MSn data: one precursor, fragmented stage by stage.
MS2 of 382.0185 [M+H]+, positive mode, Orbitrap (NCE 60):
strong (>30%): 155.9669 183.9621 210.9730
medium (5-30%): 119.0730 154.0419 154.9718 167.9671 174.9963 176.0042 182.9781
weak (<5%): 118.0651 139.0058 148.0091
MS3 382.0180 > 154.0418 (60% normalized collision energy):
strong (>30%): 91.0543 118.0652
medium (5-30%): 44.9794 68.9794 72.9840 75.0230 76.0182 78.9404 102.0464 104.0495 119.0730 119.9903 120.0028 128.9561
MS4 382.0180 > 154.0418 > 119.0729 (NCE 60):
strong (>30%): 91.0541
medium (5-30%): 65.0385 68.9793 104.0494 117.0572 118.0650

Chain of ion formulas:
C16H14Cl2N3O2S+ -(C8H5ClN2O2S)-> C8H9ClN+ -(Cl)-> C8H9N+
What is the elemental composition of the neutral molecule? C16H13Cl2N3O2S. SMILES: O=C(NCC(O)c1cccc(Cl)c1)c1cn[nH]c1-c1ccc(Cl)s1.
